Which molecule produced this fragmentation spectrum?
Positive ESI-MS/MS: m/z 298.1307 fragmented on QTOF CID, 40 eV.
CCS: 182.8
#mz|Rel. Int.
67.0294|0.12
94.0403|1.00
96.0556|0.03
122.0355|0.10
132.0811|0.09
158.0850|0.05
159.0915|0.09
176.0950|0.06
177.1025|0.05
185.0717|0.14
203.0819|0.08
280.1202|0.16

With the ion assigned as [M+H]+, the free molecule has mass 298.1307 - 1.0073 = 297.1234.
Entry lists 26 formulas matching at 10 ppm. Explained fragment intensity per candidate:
C12H16FN5O3 -1.0 ppm, 93%
C13H20N3O3P -2.7 ppm, 93%
C15H15N5O2 +2.9 ppm, 100%
Fragment-based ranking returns C15H15N5O2; error = +2.9 ppm, RDBE = 11.
How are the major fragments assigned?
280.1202 C15H14N5O+, loss of water (H2O)
185.0717 C11H9N2O+, loss of C4H7N3O
159.0915 C10H11N2+, loss of C5H5N3O2
122.0355 C5H4N3O+, loss of C10H12N2O
94.0403 C4H4N3+, loss of C11H12N2O2
Proposed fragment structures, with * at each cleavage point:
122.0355 *C(=O)c1nccnc1N
94.0403 *c1nccnc1N
Pretty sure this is 3-amino-N-(2-oxo-2,3,4,5-tetrahydro-1H-1-benzazepin-7-yl)pyrazine-2-carboxamide, C15H15N5O2, SMILES Nc1nccnc1C(=O)Nc1ccc2c(c1)CCCC(=O)N2.
Caveat: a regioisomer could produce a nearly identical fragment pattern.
